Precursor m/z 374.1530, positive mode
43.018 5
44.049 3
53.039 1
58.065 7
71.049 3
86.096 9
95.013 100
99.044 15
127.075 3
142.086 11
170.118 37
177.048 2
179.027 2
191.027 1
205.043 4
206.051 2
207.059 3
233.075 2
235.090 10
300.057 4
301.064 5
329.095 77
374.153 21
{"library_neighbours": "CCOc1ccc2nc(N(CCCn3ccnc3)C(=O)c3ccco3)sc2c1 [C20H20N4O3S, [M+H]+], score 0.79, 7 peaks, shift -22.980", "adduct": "[M+H]+", "neutral_mass": "373.1460", "formula": "C19H23N3O3S", "fragments": "329.095 C17H17N2O3S+, 235.090 C12H15N2OS+, 95.013 C5H3O2+", "smiles": "CCOc1cccc2sc(N(CCCN(C)C)C(=O)c3ccco3)nc12", "instrument": "Orbitrap ID-X, MSn scans merged into one pseudo-MS2", "collision_energy": "NCE 20/30/40/60 merged"}
